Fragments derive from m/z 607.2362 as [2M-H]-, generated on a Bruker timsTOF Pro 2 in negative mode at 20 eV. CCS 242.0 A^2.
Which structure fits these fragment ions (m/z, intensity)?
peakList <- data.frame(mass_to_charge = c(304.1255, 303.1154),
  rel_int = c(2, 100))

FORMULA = C16H17FN2O3
FRAGMENTS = 303.1154 C16H16FN2O3-
